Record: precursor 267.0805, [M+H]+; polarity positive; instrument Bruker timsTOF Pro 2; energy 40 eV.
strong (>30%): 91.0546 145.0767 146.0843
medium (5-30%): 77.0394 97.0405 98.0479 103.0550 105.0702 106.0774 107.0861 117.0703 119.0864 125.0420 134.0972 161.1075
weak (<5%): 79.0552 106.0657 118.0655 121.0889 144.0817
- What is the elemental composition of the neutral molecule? C12H14N2O3S
- Give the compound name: 3-[(2,4-dimethylbenzenesulfonyl)methyl]-5-methyl-1,2,4-oxadiazole
- SMILES: Cc1ccc(S(=O)(=O)Cc2noc(C)n2)c(C)c1
